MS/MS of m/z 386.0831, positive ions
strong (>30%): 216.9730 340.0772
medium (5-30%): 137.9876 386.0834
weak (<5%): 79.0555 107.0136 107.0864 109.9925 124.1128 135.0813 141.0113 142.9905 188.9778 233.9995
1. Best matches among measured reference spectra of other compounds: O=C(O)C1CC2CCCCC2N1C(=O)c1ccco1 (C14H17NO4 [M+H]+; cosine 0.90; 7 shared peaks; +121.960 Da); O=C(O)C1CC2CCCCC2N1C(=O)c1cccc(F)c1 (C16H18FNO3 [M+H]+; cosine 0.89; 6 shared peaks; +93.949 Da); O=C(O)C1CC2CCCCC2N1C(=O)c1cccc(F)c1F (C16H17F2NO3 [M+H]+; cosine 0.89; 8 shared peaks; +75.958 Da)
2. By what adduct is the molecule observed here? [M+H]+
3. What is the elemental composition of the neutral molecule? C17H20ClNO5S
4. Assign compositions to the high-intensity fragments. 340.0772 C16H19ClNO3S+; 233.9995 C8H9ClNO3S+; 216.9730 C8H6ClO3S+; 188.9778 C7H6ClO2S+
5. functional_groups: carboxylic acid; amide; sulfone; benzene ring; pyrrolidine; aryl chloride
6. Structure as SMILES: CS(=O)(=O)c1ccc(Cl)c(C(=O)N2C(C(=O)O)CC3CCCCC32)c1
7. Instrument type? Bruker timsTOF Pro 2
8. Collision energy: stepped 20/40/60 eV
9. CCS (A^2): 185.4
